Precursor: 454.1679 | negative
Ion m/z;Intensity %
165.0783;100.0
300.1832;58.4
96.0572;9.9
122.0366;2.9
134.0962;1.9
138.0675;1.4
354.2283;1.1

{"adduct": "[M+Cl]-", "candidate_formulas": "C23H25F4N3 (+0.1 ppm), C20H29N5O3S (-1.5 ppm), C14H34ClN5O5S (+3.8 ppm), C23H33NO2S2 (+7.7 ppm), C20H29F4N3S (-8.0 ppm); 110 CHNOPSFCl formulas within 10 ppm", "formula": "C20H29N5O3S", "smiles": "Cc1cc(NC(=O)CN(C)Cc2ccccc2N(C)C)n(C2CCS(=O)(=O)C2)n1", "instrument": "Bruker timsTOF Pro 2", "collision_energy": "40 eV", "ccs": "211.2"}
